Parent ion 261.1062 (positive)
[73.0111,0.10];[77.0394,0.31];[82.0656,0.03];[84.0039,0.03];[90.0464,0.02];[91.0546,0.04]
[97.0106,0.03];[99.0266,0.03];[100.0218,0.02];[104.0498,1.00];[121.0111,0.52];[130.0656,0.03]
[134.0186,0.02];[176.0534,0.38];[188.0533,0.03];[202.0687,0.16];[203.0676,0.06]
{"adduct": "[M+H]+", "formula": "C14H16N2OS", "rdbe": "8", "smiles": "CC(=O)NC(C)c1sc(-c2ccccc2)nc1C", "instrument": "Bruker timsTOF Pro 2", "collision_energy": "60 eV", "ccs": "160.1"}
